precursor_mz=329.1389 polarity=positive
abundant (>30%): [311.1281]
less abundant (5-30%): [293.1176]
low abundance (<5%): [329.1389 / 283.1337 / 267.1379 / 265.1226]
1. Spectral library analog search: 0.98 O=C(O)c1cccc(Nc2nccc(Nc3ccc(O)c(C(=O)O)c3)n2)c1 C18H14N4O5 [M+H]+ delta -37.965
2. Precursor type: [M+H]+
3. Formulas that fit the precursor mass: C19H20O5 (+1.7 ppm), C20H16N4O (-2.4 ppm), C9H18F2N6O5 (+2.9 ppm); 25 CHNOPSFCl formulas within 5 ppm
4. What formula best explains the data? C19H20O5
5. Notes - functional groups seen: ketone, phenol, alcohol, benzene ring
6. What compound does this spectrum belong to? Panglimycin C
7. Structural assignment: O=C1c2cccc(O)c2C(O)C2(O)CCC3=C(C(=O)CC(C)C3)C12
8. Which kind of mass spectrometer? Orbitrap ID-X
9. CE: NCE 20
